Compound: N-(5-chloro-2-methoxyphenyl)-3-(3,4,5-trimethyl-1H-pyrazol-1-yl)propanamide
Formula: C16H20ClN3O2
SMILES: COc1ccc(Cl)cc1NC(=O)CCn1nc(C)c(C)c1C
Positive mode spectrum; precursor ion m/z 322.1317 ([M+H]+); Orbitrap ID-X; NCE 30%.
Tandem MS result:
strong (>30%): 111.0916 165.1024 212.0477
medium (5-30%): 55.0177
weak (<5%): 123.0917 158.0368 194.0370
